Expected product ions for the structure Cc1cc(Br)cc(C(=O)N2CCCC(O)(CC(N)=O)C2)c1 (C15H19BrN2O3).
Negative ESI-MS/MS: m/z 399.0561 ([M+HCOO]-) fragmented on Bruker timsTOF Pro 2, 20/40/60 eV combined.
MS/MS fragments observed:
> 78.918 15 (Br-)
> 214.087 4 (C13H12NO2-)
> 294.014 100 (C13H13BrNO2-)
> 353.050 40 (C15H18BrN2O3-)
Ion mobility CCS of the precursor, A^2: 182.0
